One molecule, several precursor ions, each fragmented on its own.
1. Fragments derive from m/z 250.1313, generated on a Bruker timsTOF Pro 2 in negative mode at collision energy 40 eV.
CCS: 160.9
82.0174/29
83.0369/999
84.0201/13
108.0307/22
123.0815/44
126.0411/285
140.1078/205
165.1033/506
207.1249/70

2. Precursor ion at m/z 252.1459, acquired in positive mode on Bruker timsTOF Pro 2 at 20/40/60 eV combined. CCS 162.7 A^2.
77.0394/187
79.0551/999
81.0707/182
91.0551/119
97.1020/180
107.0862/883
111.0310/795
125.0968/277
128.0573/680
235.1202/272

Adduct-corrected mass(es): 251.1386 from 250.1313 as [M-H]-, 251.1386 from 252.1459 as [M+H]+.
{"formula": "C11H17N5O2", "fragments": "from the [M+H]+ precursor, 128.0573 C3H6N5O+, 125.0968 C8H13O+, 111.0310 C3H3N4O+, 107.0862 C8H11+, 79.0551 C6H7+", "smiles": "C1CCCC1CCC(=O)Nc1n[nH]nc1C(N)=O"}
